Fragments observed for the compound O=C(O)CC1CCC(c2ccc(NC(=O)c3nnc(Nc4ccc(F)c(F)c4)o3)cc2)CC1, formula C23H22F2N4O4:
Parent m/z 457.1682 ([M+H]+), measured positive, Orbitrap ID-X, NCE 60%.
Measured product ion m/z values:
pk 198.0478 504, pk 169.0335 765, pk 153.0260 984, pk 128.0308 415, pk 81.0698 283, pk 43.0290 1000
